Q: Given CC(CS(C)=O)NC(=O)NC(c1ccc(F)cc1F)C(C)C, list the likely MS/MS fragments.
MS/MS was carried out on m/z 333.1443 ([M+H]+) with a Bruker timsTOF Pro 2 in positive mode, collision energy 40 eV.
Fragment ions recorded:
m/z 101.071,7% = C4H9N2O+|104.052,4% = C4H10NS+|105.037,12% = C4H9OS+|122.064,12% = C4H12NOS+|127.035,100% = C7H5F2+|141.051,5%|148.042,4% = C5H10NO2S+|169.082,4% = C10H11F2+.
